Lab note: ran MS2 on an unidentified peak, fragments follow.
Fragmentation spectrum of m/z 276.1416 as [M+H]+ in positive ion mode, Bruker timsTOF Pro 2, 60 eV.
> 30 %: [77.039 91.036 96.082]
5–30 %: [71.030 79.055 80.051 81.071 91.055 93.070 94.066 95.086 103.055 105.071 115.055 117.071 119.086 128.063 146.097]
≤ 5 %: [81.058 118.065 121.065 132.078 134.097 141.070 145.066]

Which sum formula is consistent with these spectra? C13H19F2NO3. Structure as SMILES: CC1(C(=O)N2CCCC(CCC(=O)O)C2)CC1(F)F.
